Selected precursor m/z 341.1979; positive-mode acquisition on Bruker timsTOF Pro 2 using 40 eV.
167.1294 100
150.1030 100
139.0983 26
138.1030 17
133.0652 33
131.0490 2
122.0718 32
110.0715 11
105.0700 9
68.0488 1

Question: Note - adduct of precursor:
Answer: [M+H]+
Question: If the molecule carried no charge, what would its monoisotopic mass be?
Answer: 340.1899
Question: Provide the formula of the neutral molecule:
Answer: C19H24N4O2
Question: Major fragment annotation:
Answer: 167.1294 C8H15N4+, 150.1030 C8H12N3+, 139.0983 C6H11N4+, 138.1030 C7H12N3+, 133.0652 C9H9O+, 122.0718 C6H8N3+, 110.0715 C5H8N3+, 105.0700 C8H9+
Question: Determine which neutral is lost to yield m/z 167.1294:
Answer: C11H10O2
Question: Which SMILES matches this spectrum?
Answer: Cn1c(CNC(=O)CC2CCOc3ccccc32)nnc1C1CCC1
